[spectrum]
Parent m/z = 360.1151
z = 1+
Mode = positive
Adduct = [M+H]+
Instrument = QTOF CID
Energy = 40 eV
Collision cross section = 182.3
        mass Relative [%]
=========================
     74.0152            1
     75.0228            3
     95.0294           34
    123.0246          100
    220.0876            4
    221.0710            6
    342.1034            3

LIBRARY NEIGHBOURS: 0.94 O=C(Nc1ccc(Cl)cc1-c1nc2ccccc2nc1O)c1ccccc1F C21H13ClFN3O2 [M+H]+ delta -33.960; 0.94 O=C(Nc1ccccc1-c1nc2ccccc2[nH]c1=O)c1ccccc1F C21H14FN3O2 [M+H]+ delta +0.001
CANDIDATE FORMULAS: C10H17ClF3N7O2 (-1.7 ppm), C21H14FN3O2 (+2.3 ppm), C16H23ClNO4P (+7.0 ppm); 95 CHNOPSFCl formulas within 10 ppm
FORMULA: C21H14FN3O2
NEUTRAL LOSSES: H2O (water) to 342.1034
GROUPS: amide, benzene ring, aryl fluoride
SMILES: O=C(Nc1ccccc1-c1nc2ccccc2[nH]c1=O)c1cccc(F)c1
